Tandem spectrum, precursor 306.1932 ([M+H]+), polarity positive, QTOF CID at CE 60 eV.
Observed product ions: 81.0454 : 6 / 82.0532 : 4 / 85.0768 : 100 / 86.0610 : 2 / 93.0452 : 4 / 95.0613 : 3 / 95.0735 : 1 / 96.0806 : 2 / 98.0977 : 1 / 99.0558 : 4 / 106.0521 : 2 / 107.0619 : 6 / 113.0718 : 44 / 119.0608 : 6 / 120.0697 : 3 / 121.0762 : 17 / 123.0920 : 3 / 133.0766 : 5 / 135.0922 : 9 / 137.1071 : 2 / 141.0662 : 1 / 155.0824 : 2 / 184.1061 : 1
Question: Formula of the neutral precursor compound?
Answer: C15H23N5O2
Question: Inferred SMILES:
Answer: CN(CC(=O)N1CCNC(=O)C1)CC1CCc2nccn2C1
